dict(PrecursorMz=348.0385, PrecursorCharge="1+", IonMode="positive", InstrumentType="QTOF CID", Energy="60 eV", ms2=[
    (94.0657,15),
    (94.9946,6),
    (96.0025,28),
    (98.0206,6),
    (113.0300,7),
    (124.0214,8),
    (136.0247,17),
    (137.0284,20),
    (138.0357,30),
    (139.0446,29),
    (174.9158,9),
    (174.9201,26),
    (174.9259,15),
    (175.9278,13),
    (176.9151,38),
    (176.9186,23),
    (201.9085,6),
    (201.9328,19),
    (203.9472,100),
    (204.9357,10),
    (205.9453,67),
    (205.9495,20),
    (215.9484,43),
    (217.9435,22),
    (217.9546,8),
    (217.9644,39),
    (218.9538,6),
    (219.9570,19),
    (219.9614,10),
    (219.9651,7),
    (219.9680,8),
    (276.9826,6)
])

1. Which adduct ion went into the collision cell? [M+H]+
2. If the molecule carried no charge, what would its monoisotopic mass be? 347.0303
3. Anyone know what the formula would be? C12H18BrN3O2S
4. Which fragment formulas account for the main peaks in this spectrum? 217.9644 C7H9BrNS+; 215.9484 C7H7BrNS+; 203.9472 C6H7BrNS+; 201.9328 C6H5BrNS+; 174.9201 C5H4BrS+; 139.0446 C7H9NS+; 138.0357 C7H8NS+; 137.0284 C7H7NS+
5. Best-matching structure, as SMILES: CNC(=O)CN(C)C(=O)C(c1cc(Br)cs1)N(C)C
6. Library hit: 2-(4-bromothiophen-2-yl)-2-(dimethylamino)-N-methyl-N-[(methylcarbamoyl)methyl]acetamide
